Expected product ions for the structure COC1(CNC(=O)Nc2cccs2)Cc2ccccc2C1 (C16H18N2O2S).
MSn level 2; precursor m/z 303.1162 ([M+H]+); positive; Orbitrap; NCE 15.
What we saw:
mass_to_charge = [79.021, 100.021, 129.070, 146.096, 155.027, 271.090, 303.116]
y = [2, 5, 36, 3, 100, 58, 5]
assignment = ["", "C4H6NS+", "C10H9+", "C10H12N+", "C6H7N2OS+", "C15H15N2OS+", "C16H19N2O2S+"]
